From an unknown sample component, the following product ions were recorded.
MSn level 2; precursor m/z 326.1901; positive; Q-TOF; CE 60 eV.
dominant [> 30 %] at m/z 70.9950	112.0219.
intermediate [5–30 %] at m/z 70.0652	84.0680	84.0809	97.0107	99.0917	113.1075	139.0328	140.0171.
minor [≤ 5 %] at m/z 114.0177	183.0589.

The [M+H]+ assignment implies a neutral mass of 326.1901 - 1.0073 = 325.1828 Da.
Candidates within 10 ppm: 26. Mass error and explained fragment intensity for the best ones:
C16H27N3O2S +1.3 ppm, 98%
C14H26F3N3S +8.8 ppm, 88%
C12H23N9S +9.6 ppm, 93%
C11H25F2N7S -9.8 ppm, 88%
Best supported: C16H27N3O2S, mass error +1.3 ppm, RDBE 5.
Annotated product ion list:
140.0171 C6H6NOS+, loss of C10H22N2O
139.0328 C6H7N2S+, loss of C10H21NO2
113.1075 C6H13N2+, loss of C10H15NO2S
112.0219 C5H6NS+, loss of C11H22N2O2
99.0917 C5H11N2+, loss of C11H17NO2S
97.0107 C5H5S+, loss of C11H23N3O2
84.0809 C5H10N+, loss of C11H18N2O2S
84.0680 C4H8N2+, loss of C12H20NO2S
70.0652 C4H8N+, loss of C12H20N2O2S
Proposed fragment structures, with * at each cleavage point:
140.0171 *C(=O)Cc1csc(C)n1
112.0219 *Cc1csc(C)n1
99.0917 *CN1CCN(*)CC1
84.0680 *N1CCN(*)CC1
The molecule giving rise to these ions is Cc1nc(CC(=O)N2CCN(CC(O)C(C)(C)C)CC2)cs1 (C16H27N3O2S).
